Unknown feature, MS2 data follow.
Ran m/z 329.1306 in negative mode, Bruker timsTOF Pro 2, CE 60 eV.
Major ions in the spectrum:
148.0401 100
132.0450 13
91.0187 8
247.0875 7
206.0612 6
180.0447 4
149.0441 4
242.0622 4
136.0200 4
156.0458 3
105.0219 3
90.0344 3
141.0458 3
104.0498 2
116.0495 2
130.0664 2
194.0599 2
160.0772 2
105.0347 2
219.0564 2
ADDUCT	[M-H]-
FORMULA	C18H19FN2O3
SMILES	Cc1ccc(O)c(NC(=O)c2ccc(N3CCOCC3)c(F)c2)c1
